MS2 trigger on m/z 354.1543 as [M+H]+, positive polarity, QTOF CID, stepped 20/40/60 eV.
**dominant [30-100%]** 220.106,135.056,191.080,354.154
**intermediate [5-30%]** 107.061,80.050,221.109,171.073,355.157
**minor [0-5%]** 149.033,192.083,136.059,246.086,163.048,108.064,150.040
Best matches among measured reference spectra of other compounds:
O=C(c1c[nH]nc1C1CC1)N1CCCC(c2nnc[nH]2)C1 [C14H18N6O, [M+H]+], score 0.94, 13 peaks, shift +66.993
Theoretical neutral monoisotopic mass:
353.1463
Which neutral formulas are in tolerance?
C13H19F4N5O2 (-1.3 ppm), C16H18F3N5O (+1.9 ppm), C10H20FN7O6 (+3.2 ppm), C13H22F3N5OS (-7.6 ppm), C9H23F3N5O4P (+8.6 ppm); 54 CHNOPSFCl formulas within 10 ppm
Which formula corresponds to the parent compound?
C16H18F3N5O
Annotated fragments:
220.106 C9H13F3N3+; 191.080 C8H10F3N2+; 171.073 C8H9F2N2+; 135.056 C7H7N2O+; 107.061 C6H7N2+
Enter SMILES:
O=C(c1c[nH]nc1C1CC1)N1CCCC(c2ncc(C(F)(F)F)[nH]2)C1
